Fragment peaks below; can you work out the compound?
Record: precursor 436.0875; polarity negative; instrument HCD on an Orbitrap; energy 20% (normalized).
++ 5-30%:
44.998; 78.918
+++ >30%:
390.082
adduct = [M+HCOO]-
formula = C18H22BrN3O2
smiles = O=C(CCc1cccc(Br)c1)NC1CC(Cn2ccnc2)CC1O
